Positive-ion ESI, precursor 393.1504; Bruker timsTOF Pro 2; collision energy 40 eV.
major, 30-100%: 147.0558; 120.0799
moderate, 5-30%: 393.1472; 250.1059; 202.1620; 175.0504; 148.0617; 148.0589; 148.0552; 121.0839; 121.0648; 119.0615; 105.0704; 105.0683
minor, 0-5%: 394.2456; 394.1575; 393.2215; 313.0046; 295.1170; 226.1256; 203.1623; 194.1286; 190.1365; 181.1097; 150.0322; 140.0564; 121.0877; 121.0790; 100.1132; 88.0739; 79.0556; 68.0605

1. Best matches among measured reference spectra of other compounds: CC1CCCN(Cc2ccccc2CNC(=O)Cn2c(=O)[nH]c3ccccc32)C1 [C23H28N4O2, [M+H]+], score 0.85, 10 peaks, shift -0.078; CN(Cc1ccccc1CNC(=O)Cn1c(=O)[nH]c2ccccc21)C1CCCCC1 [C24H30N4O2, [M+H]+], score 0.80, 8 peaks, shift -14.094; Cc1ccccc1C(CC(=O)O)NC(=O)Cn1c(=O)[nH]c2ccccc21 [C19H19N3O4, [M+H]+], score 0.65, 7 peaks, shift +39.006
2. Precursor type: [M+Na]+
3. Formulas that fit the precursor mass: C20H20F2N4O (+1.8 ppm), C14H24F6O4 (+8.9 ppm), C10H24ClFN10S (+8.9 ppm); 80 CHNOPSFCl formulas within 10 ppm
4. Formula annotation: C20H20F2N4O
5. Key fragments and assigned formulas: 147.0558 C8H7N2O+, 120.0799 C8H10N+
6. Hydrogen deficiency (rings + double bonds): 12
7. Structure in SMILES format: N#Cc1ccccc1N1CCCN(CC(=O)Nc2ccc(F)c(F)c2)CC1
